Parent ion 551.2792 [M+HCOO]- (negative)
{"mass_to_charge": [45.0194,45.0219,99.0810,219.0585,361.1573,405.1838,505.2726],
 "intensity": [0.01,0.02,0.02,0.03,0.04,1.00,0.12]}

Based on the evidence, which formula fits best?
C27H42N2O5S
Fragment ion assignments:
505.2726 C27H41N2O5S-
Which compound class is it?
Macrolides and analogues / Epothilones and analogues
What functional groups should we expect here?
lactam; ketone; alcohol; thiazole; epoxide
Structure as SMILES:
CC(=Cc1csc(C)n1)C1CC2OC2(C)CCCC(C)C(O)C(C)C(=O)C(C)(C)C(O)CC(=O)N1
Which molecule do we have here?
Ixabepilone
Instrument:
Orbitrap ID-X
Collision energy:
NCE 20%
